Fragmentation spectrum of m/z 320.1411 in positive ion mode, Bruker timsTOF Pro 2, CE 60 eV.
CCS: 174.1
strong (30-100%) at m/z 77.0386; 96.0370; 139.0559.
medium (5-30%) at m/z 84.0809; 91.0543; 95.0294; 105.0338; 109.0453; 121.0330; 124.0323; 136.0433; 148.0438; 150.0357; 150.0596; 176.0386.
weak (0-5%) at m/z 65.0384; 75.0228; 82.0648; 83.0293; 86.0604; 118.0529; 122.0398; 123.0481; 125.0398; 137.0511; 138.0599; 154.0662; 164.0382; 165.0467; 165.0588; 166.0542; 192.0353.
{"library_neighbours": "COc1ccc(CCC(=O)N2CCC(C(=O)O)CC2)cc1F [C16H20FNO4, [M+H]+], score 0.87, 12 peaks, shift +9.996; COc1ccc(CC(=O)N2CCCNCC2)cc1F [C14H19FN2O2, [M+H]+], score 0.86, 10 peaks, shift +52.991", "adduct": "[M+H]+", "formula": "C16H18FN3O3", "smiles": "COc1ccc(Cc2noc(C3(C)CCCNC3=O)n2)cc1F", "name": "3-{3-[(3-fluoro-4-methoxyphenyl)methyl]-1,2,4-oxadiazol-5-yl}-3-methylpiperidin-2-one"}
